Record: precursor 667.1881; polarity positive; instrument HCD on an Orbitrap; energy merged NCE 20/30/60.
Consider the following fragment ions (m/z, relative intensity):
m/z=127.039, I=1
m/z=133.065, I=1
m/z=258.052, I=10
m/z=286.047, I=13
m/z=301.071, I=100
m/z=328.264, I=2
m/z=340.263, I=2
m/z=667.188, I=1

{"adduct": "[M+H]+", "formula": "C30H34O17", "np_class": "Shikimates and Phenylpropanoids; Flavonoids; Flavones", "smiles": "COc1ccc(-c2cc(=O)c3c(O)cc(OC4OC(CO)C(O)C(O)C4OC4OC(COC(C)=O)C(O)C(O)C4O)c(O)c3o2)cc1", "name": "7-[2-O-(6-O-Acetyl-beta-D-allopyranosyl)-beta-D-glucopyranosyloxy]-5,8-dihydroxy-4'-methoxyflavone", "main_family": "Lamiaceae"}
